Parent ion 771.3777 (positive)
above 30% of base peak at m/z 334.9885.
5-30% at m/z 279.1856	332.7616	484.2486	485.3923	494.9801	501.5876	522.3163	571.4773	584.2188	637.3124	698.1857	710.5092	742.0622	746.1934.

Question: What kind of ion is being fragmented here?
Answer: [2M+Na]+
Question: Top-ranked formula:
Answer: C19H26N4O4
Question: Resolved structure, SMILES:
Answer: c1(OCc2noc(CN3CCN(C(=O)C(C)C)CC3)n2)ccc(OC)cc1
Question: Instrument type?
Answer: Bruker timsTOF Pro 2
Question: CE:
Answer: 60 eV
Question: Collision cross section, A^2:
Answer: 252.3
